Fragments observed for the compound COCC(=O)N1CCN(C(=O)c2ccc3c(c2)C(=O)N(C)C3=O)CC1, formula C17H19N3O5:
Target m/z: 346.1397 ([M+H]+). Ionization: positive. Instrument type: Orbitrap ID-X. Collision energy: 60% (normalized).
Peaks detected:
picco 188.0340: 61.7 "C10H6NO3+" | picco 184.0970: 2.2 | picco 178.0498: 24.7 | picco 160.0391: 9.6 "C9H6NO2+" | picco 146.1044: 2.5 "C6H14N2O2+" | picco 145.1010: 2.2 | picco 121.0280: 3.3 | picco 117.0696: 2.2 | picco 103.0175: 100.0 "C7H3O+" | picco 65.0384: 2.6 | picco 45.0334: 12.5 "C2H5O+"
